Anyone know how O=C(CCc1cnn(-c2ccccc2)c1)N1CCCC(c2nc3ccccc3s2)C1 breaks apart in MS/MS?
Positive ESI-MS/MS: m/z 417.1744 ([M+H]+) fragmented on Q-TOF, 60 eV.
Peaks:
Masse 84.0805 Int. 44 [C5H10N+]
Masse 117.0573 Int. 47
Masse 128.0500 Int. 93 [C9H6N+]
Masse 130.0654 Int. 123
Masse 136.0218 Int. 42 [C7H6NS+]
Masse 148.0220 Int. 154 [C8H6NS+]
Masse 149.0291 Int. 104 [C8H7NS+]
Masse 150.0365 Int. 53 [C8H8NS+]
Masse 157.0765 Int. 798 [C10H9N2+]
Masse 162.0376 Int. 138 [C9H8NS+]
Masse 176.0534 Int. 102 [C10H10NS+]
Masse 186.0373 Int. 51 [C11H8NS+]
Masse 187.0455 Int. 128 [C11H9NS+]
Masse 190.0689 Int. 1000 [C11H12NS+]
Masse 192.0658 Int. 63
Masse 202.0688 Int. 187 [C12H12NS+]
CCS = 186.9
